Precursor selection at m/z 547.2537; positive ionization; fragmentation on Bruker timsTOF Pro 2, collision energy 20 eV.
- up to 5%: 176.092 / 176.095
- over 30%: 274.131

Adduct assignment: [2M+H]+
How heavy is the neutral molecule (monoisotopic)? 273.1226
Elemental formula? C13H15N5O2
Substructure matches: amide; benzene ring
Tentative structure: O=C(Nc1ccc(Cc2nnn[nH]2)cc1)C1CCCO1
Identified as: N-{4-[(1H-1,2,3,4-tetrazol-5-yl)methyl]phenyl}oxolane-2-carboxamide
